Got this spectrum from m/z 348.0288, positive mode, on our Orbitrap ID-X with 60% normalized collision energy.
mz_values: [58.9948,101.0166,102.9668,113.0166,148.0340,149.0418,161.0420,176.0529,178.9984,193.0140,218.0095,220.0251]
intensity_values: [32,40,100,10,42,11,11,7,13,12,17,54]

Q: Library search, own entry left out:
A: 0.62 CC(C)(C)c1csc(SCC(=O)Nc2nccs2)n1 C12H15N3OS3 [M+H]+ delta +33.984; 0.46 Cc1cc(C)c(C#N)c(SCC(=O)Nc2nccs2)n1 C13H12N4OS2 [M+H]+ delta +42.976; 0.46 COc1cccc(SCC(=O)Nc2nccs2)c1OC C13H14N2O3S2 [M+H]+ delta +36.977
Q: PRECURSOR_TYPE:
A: [M+H]+
Q: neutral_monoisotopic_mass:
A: 347.0221
Q: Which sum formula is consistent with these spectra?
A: C15H13N3OS3
Q: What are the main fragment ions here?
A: 220.0251 C11H10NS2+, 218.0095 C11H8NS2+, 176.0529 C10H10NS+, 113.0166 C4H5N2S+, 101.0166 C3H5N2S+, 58.9948 C2H3S+
Q: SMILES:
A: Cc1ccc(-c2csc(SCC(=O)Nc3nccs3)n2)cc1
